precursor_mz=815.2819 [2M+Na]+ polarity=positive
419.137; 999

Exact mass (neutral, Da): 396.1461
Composition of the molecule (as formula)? C20H20F4N2O2
MS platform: Bruker timsTOF Pro 2
Which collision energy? 20/40/60 eV combined
CCS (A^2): 267.5
